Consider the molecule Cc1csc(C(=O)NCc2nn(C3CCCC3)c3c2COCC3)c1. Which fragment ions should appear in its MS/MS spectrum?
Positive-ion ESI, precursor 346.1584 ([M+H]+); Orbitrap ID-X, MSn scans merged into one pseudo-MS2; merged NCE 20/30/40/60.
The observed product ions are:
Small (below 5%): m/z 41.039 56.049 68.049 83.036 125.005
Medium (5-30%): m/z 54.034 57.033 69.070 109.076 110.060 260.118 288.113 346.157
Large (above 30% of base peak): m/z 107.060 137.071 205.133
